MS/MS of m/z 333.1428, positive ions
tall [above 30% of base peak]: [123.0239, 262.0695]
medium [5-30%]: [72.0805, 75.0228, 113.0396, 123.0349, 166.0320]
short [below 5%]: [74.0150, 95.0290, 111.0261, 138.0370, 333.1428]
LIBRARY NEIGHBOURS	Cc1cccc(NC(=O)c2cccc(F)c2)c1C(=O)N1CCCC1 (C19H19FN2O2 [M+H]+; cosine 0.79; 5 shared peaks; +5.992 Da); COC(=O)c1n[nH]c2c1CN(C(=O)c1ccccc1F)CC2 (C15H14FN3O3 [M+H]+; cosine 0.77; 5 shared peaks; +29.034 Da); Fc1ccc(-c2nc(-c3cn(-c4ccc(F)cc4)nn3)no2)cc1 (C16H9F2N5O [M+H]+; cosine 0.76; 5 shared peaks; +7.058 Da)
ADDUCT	[M+H]+
NEUTRAL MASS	332.1359
CANDIDATE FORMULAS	C18H21FN2OS (-1.0 ppm), C10H23ClF2N6S (-1.9 ppm), C13H24F3O4P (-2.7 ppm), C20H22ClFO (+3.6 ppm); 28 CHNOPSFCl formulas within 5 ppm
FORMULA	C18H21FN2OS
FRAGMENTS	262.0695 C14H13FNOS+, 166.0320 C8H8NOS+, 123.0239 C7H4FO+, 95.0290 C6H4F+, 75.0228 C6H3+, 74.0150 C6H2+, 72.0805 C4H10N+
SMILES	Cc1sc(NC(=O)c2ccccc2F)c(CN2CCCC2)c1C
INSTRUMENT	Orbitrap ID-X, MSn scans merged into one pseudo-MS2
COLLISION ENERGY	merged NCE 15/20/40/60
